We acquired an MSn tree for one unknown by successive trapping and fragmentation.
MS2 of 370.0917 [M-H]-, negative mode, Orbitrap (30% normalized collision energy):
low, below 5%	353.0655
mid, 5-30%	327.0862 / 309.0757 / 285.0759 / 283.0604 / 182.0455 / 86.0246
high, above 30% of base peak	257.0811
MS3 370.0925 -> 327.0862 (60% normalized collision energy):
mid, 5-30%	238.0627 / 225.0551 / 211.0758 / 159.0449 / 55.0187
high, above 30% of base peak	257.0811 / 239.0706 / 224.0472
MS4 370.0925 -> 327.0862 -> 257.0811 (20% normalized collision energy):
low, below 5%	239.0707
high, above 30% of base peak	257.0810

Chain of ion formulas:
C19H16NO7- -(CHNO)-> C18H15O6- -(C3H2O2)-> C15H13O4-
- Neutral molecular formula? C19H17NO7
- Which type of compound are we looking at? Phenylpropanoids and polyketides / Tetracyclines
- Report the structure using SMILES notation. NC(=O)C1=C(O)C2(O)C(=O)C3=C(O)c4c(O)cccc4CC3CC2CC1=O
- Name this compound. Incyclinide
